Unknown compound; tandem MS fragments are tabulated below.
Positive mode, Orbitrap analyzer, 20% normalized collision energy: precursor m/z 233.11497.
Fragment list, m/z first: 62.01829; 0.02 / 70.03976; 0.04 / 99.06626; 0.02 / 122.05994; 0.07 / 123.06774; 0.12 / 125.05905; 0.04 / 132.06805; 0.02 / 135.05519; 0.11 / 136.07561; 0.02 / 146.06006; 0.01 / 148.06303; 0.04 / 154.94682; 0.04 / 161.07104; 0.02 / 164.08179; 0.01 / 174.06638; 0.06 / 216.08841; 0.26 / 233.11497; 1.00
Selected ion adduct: [M+H]+
Neutral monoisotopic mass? 232.1073
Formula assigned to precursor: C10H13N6O+
For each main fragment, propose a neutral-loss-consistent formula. 216.08841 C10H10N5O+, 135.05519 C7H7N2O+
What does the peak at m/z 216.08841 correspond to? C10H10N5O+
What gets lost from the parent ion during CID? H3N (ammonia) to 216.08841
Formula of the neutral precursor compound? C10H12N6O
RDB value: 8
Does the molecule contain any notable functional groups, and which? methoxy, aniline nitrogen, benzene ring, pyrazole
Enter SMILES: COc1ccc(N=Nc2c(N)n[nH]c2N)cc1
